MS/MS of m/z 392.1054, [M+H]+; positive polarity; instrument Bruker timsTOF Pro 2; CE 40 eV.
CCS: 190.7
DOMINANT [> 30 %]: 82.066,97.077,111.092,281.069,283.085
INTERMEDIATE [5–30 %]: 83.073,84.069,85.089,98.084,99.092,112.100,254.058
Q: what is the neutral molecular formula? C15H22ClN3O5S. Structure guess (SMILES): CN(C)S(=O)(=O)N1CCN(CCOc2ccc(C(=O)O)cc2Cl)CC1.
